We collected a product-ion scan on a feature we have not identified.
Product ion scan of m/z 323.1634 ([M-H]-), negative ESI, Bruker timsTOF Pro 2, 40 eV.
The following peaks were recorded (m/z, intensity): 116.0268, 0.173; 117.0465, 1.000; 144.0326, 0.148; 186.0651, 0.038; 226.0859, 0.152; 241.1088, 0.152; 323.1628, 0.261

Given [M-H]-, one obtains M = 323.1634 + 1.0073 = 324.1707 Da.
Mass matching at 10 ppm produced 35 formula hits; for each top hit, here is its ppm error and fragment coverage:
C14H21FN6O2 -1.0 ppm, 82%
C17H20N6O +2.5 ppm, 100%
C16H24N2O5 +6.6 ppm, 91%
C14H24N6OS -7.9 ppm, 82%
Assigned: C17H20N6O; ppm error +2.5; rings + double bonds 11.
Reading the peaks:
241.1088 C13H13N4O-, loss of C4H6N2
226.0859 C12H10N4O-, loss of C5H9N2
117.0465 C7H5N2-, loss of C10H14N4O
Matched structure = 3-[4-methyl-3-(1-methyl-1H-imidazol-2-yl)piperazine-1-carbonyl]-1H-indazole, C17H20N6O, CN1CCN(C(=O)c2n[nH]c3ccccc23)CC1c1nccn1C
